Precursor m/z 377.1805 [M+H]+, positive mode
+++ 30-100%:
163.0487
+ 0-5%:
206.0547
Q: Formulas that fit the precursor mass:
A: C16H23F3N4O3 (+2.7 ppm), C9H26F2N10S2 (-5.1 ppm), C9H29ClN10S2 (+6.8 ppm), C16H26ClF5N2 (+7.3 ppm), C15H31ClF2N2O2S (-8.1 ppm); 87 CHNOPSFCl formulas within 10 ppm
Q: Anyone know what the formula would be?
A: C16H23F3N4O3
Q: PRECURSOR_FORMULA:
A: C16H24F3N4O3+
Q: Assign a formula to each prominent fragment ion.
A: 163.0487 C6H6F3N2+
Q: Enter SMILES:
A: CC1CN(C(=O)NCc2nccn2CC(F)(F)F)CC2(CCOC2C)O1
Q: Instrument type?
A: Bruker timsTOF Pro 2
Q: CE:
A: 60 eV
Q: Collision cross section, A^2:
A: 187.5
